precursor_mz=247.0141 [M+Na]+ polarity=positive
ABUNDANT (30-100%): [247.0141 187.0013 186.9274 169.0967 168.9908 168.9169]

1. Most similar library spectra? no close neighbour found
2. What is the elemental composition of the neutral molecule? C9H8N2O3S
3. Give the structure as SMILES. n12c(C)c(C)sc1ncc(C(=O)O)c2=O
4. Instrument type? Orbitrap ID-X
5. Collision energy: NCE 20%
